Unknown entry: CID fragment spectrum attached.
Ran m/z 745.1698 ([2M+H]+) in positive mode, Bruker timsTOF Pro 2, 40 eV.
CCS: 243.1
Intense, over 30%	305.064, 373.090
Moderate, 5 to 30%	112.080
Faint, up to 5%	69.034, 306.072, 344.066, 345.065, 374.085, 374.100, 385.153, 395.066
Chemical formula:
C15H20N2O5S2
Structure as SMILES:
Cc1ccc(S(C)(=O)=O)cc1S(=O)(=O)N1CCN(C(=O)C2CC2)C1
